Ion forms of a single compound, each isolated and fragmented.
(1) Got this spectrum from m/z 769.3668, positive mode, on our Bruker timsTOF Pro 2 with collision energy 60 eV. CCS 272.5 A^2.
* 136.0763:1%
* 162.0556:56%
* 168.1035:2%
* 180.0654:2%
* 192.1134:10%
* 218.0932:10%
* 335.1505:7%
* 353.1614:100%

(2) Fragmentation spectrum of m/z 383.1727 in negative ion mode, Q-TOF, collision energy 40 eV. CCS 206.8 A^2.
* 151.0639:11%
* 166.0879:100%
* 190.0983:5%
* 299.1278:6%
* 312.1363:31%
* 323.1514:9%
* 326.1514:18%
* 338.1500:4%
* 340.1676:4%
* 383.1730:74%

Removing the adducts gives 384.1798 from 769.3668 as [2M+H]+, 384.1800 from 383.1727 as [M-H]-.
1. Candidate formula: C20H24N4O4
2. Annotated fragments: from the [M-H]- precursor, 326.1514 C18H20N3O3-, 323.1514 C18H19N4O2-, 312.1363 C17H18N3O3-, 190.0983 C10H12N3O-, 166.0879 C9H12NO2-
3. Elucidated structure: N1CCCN(c2cccc(NC(=O)c3[nH]c(CC)c(C(=O)OC)c3C)c2)C1=O
